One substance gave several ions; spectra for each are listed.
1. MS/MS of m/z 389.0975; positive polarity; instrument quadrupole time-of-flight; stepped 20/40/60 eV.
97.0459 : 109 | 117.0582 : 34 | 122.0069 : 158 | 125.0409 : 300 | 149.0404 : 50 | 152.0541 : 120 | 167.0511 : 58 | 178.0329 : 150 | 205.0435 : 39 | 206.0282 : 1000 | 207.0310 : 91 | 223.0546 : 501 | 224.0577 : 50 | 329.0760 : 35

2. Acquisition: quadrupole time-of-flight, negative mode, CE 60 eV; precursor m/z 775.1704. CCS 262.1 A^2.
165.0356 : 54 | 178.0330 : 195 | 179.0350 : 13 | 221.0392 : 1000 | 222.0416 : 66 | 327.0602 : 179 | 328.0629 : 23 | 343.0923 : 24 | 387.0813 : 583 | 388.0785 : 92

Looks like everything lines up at 388.0902 from 389.0975 as [M+H]+; 388.0888 from 775.1704 as [2M-H]- neutral.
Write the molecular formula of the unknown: C19H17FN2O4S
Annotate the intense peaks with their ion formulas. from the [M+H]+ precursor, 329.0760 C17H14FN2O2S+, 205.0435 C10H9N2OS+, 167.0511 C9H8FO2+, 149.0404 C9H6FO+, 97.0459 C6H6F+
What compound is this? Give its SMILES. CC1Sc2ccc(C(=O)NC(CC(=O)O)c3ccc(F)cc3)cc2NC1=O
What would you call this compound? 3-(4-fluorophenyl)-3-[(2-methyl-3-oxo-3,4-dihydro-2H-1,4-benzothiazin-6-yl)formamido]propanoic acid
